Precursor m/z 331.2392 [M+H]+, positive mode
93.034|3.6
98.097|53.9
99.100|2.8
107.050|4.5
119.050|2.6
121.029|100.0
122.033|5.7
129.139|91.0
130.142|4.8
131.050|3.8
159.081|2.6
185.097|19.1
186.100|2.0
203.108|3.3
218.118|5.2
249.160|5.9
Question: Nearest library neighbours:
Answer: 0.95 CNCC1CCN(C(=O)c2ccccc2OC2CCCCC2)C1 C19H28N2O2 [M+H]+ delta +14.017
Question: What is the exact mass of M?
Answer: 330.2307
Question: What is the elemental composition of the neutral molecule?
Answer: C20H30N2O2
Question: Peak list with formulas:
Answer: 249.160 C14H21N2O2+, 218.118 C13H16NO2+, 185.097 C13H13O+, 131.050 C9H7O+, 129.139 C7H17N2+, 121.029 C7H5O2+, 107.050 C7H7O+, 98.097 C6H12N+
Question: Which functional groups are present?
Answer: amide, secondary amine, benzene ring, piperidine
Question: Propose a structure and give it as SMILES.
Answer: CNCC1CCCN(C(=O)c2ccccc2OC2CCCCC2)C1
Question: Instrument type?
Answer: Bruker timsTOF Pro 2
Question: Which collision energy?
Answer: 40 eV
Question: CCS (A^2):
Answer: 181.2
